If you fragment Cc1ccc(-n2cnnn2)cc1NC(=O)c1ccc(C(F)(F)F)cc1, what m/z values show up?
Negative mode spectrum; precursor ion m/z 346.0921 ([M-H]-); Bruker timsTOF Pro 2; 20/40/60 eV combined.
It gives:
strong (>30%): 172.0520 318.0864 346.0925 145.0274
medium (5-30%): 158.0365 144.0574 300.0767
weak (<5%): 129.0462
